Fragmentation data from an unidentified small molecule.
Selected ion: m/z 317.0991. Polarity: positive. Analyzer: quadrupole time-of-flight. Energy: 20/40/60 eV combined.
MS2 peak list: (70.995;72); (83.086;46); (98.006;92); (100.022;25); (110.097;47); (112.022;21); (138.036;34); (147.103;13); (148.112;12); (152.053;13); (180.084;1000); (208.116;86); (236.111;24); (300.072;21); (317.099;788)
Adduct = [M+H]+
Neutral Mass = 316.0915
Precursor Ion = C13H21N2O3S2+
Fragments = 180.084 C10H14NS+; 138.036 C7H8NS+; 98.006 C4H4NS+; 83.086 C6H11+
Formula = C13H20N2O3S2
Rdbe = 5
Groups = amide, sulfone, thiazole
Smiles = CC(C(N)=O)S(=O)(=O)Cc1csc(C2CCCCC2)n1
Name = 2-[(2-cyclohexyl-1,3-thiazol-4-yl)methanesulfonyl]propanamide
